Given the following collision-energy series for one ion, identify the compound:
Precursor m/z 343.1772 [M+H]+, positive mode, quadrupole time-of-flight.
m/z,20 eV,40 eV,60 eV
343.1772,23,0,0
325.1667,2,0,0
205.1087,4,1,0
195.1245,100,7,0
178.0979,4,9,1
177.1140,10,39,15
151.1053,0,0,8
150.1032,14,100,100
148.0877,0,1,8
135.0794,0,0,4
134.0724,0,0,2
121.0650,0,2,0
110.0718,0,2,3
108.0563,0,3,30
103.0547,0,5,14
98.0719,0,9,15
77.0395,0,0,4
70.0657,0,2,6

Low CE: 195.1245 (C9H15N4O+) most intense. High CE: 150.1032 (C8H12N3+) most intense.
1. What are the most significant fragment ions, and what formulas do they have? 195.1245 C9H15N4O+, 177.1140 C9H13N4+, 150.1032 C8H12N3+, 108.0563 C5H6N3+, 103.0547 C8H7+, 98.0719 C4H8N3+
2. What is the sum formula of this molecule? C18H22N4O3
3. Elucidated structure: Cn1ccc(N2CCCC(NC(=O)C(O)Cc3ccccc3)C2=O)n1
